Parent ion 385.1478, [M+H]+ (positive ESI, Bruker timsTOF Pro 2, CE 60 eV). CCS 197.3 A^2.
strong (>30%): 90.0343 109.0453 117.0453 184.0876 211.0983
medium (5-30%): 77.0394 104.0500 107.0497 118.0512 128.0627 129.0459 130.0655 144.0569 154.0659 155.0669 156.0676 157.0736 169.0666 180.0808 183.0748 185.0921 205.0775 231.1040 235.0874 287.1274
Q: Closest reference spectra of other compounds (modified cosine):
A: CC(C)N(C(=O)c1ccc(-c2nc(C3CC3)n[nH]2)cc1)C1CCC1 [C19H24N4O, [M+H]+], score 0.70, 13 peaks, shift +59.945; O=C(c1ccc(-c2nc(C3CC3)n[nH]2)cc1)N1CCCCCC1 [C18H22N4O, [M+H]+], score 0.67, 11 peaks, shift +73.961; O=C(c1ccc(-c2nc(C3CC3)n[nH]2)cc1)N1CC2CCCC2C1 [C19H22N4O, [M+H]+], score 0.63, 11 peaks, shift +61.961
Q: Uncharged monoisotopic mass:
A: 384.1398
Q: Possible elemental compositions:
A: C20H18F2N4O2 (+1.9 ppm), C14H25F5O4S (+3.0 ppm), C17H22ClF5N2 (+3.5 ppm), C15H21FN6O3S (+6.6 ppm), C22H21FO5 (+8.4 ppm); 127 CHNOPSFCl formulas within 10 ppm
Q: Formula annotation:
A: C20H18F2N4O2
Q: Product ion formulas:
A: 211.0983 C12H11N4+, 180.0808 C13H10N+, 156.0676 C10H8N2+, 109.0453 C7H6F+, 90.0343 C6H4N+
Q: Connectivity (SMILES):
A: O=C(Cc1ccccc1OC(F)F)Nc1cccc(-c2nc(C3CC3)n[nH]2)c1
Q: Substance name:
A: N-[3-(3-cyclopropyl-1H-1,2,4-triazol-5-yl)phenyl]-2-[2-(difluoromethoxy)phenyl]acetamide
